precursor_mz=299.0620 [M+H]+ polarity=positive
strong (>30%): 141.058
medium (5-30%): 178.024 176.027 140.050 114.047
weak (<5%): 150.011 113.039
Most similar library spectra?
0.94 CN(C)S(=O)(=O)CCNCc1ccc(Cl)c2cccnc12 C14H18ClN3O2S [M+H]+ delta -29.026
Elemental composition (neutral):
C13H15ClN2O2S
What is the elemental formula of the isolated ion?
C13H16ClN2O2S+
Best-matching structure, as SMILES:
CS(=O)(=O)CCNCc1ccc(Cl)c2cccnc12
Instrument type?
Bruker timsTOF Pro 2
Collision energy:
60 eV
Collision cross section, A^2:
158.9
